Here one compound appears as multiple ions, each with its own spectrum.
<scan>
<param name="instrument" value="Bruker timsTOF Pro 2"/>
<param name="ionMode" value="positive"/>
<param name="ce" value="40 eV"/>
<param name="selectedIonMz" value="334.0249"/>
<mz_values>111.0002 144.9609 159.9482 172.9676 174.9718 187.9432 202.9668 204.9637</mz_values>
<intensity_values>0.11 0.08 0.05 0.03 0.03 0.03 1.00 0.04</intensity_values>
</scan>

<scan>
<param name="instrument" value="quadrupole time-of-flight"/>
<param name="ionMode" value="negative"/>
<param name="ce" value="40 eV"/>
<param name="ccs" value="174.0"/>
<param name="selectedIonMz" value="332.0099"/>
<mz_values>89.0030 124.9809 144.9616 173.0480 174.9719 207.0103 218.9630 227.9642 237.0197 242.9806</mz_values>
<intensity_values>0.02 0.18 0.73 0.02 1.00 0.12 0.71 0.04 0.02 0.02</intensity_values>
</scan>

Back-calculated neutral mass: 333.0176 from 334.0249 as [M+H]+; 333.0172 from 332.0099 as [M-H]-.
- State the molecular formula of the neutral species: C13H13Cl2NO5
- Fragment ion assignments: from the [M-H]- precursor, 227.9642 C9H4Cl2NO2-; 174.9719 C7H5Cl2O-; 144.9616 C6H3Cl2-; 124.9809 C6H2ClO-
- Give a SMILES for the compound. COc1c(Cl)cc(C(=O)N2CCOCC2C(=O)O)cc1Cl
- What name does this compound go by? 4-(3,5-dichloro-4-methoxybenzoyl)morpholine-3-carboxylic acid
